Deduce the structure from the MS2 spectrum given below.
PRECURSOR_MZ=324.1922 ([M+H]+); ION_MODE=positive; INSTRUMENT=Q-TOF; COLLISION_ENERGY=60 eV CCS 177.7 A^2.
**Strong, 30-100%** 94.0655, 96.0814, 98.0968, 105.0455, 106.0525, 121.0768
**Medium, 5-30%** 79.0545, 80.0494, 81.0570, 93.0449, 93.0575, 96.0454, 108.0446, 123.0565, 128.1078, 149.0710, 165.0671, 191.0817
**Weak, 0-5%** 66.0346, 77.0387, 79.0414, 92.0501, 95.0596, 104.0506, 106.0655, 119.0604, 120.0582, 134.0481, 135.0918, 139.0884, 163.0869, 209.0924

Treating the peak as [M+H]+ leaves a neutral of 324.1922 - 1.0073 = 323.1849 Da.
Elemental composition C16H25N3O4 (+1.3 ppm, RDBE 6), picked from 24 formulas within 10 ppm.
Major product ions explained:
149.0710 C8H9N2O+, loss of C8H17NO3
128.1078 C7H14NO+, loss of C9H12N2O3
121.0768 C7H9N2+, loss of C9H17NO4
106.0525 C6H6N2+, loss of C10H20NO4
105.0455 C6H5N2+, loss of C10H21NO4
98.0968 C6H12N+, loss of C10H14N2O4
96.0814 C6H10N+, loss of C10H16N2O4
94.0655 C6H8N+, loss of C10H18N2O4
80.0494 C5H6N+, loss of C11H20N2O4
Record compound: N-[(3-ethyl-5-methyl-1,2-oxazol-4-yl)methyl]-2-(3-methoxy-2-oxoazepan-1-yl)acetamide [C16H25N3O4] CCc1noc(C)c1CNC(=O)CN1CCCCC(OC)C1=O
